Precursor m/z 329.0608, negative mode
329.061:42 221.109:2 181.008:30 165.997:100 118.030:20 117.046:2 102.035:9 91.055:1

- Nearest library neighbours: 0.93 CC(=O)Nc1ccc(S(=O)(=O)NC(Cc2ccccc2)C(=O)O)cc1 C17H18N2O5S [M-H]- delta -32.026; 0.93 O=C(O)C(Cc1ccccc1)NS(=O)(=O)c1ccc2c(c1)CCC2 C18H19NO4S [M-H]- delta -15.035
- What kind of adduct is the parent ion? [M-H]-
- Identify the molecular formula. C16H14N2O4S
- Major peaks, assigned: 181.008 C7H5N2O2S-, 165.997 C7H4NO2S-, 102.035 C7H4N-
- Which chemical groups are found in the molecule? carboxylic acid; nitrile; sulfonamide; benzene ring
- What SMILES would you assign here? N#Cc1ccc(S(=O)(=O)NC(Cc2ccccc2)C(=O)O)cc1
- Which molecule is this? 2-(4-cyanobenzenesulfonamido)-3-phenylpropanoic acid
- MS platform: Bruker timsTOF Pro 2
- Energy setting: 20 eV
- Collision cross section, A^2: 171.1
